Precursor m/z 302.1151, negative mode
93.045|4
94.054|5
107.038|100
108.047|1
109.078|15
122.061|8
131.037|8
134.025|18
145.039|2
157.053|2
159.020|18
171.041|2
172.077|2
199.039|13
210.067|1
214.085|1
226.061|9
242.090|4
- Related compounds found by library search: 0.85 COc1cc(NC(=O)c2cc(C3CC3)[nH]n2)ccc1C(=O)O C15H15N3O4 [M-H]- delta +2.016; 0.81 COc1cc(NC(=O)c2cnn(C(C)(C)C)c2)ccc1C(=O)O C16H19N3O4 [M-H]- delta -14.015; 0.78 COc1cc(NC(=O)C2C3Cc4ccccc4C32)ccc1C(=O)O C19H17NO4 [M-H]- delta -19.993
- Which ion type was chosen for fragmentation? [M-H]-
- Neutral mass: 303.1219
- Formula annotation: C15H17N3O4
- Tentative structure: COc1cc(NC(=O)c2cc(C(C)C)[nH]n2)ccc1C(=O)O
- Instrument: Bruker timsTOF Pro 2
- CE: 60 eV
- CCS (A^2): 176.9
